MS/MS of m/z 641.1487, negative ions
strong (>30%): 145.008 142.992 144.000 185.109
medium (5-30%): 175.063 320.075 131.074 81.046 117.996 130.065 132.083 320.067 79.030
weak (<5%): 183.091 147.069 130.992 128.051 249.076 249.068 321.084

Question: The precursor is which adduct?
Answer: [2M-H]-
Question: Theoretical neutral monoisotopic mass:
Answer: 321.0783
Question: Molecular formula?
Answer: C14H15N3O4S
Question: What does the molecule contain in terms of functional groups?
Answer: carboxylic acid; aniline nitrogen; sulfonamide; benzene ring; pyrazole
Question: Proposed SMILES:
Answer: Cn1cc(S(=O)(=O)N2CCCc3c(C(=O)O)cccc32)cn1
Question: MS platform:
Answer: Bruker timsTOF Pro 2
Question: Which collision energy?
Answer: 60 eV
Question: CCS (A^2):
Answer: 231.2
